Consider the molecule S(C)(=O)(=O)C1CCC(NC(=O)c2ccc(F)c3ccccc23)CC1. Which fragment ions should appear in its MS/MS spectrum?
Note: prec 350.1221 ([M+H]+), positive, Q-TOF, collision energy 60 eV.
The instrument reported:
125.0394  8
145.0454  100
147.0614  3
173.0410  33
CCS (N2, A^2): 179.8
